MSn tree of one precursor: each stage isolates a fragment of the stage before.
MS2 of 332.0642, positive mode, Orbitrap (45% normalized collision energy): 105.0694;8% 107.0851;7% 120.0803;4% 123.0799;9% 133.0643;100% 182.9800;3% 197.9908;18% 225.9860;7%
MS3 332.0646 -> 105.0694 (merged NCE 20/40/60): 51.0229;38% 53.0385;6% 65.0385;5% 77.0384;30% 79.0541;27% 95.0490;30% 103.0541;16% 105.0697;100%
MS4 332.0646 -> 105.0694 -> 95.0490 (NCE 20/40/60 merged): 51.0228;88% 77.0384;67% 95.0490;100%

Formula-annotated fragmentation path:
C17H19BrNO+ -(C9H10BrNO)-> C8H9+
Q: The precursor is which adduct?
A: [M+H]+
Q: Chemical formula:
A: C17H18BrNO
Q: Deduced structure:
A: Cc1cc(C)cc(C(=O)Nc2c(C)cc(Br)cc2C)c1
